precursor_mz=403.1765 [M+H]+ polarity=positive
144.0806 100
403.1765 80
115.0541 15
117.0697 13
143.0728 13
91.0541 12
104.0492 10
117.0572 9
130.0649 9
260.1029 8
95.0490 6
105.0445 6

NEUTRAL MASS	402.1692
CANDIDATE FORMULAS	C23H22N4O3 (+0.1 ppm), C15H32ClFN4OS2 (+0.5 ppm), C17H28Cl2N6O (-2.3 ppm), C12H24F6N4O4 (-2.4 ppm), C18H30F4OS2 (+4.5 ppm); 62 CHNOPSFCl formulas within 5 ppm
FORMULA	C23H22N4O3
FRAGMENTS	260.1029 C13H14N3O3+, 144.0806 C10H10N+, 143.0728 C10H9N+, 130.0649 C9H8N+, 117.0572 C8H7N+, 115.0541 C9H7+
DIAGNOSTIC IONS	130.0649 = indolylmethyl (quinolinium)
SMILES	CCOC(=O)c1nn(-c2ccccc2)c(=O)cc1NCCc1c[nH]c2ccccc12
INSTRUMENT	Orbitrap ID-X, MSn scans merged into one pseudo-MS2
COLLISION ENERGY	NCE 20/40/45/60 merged
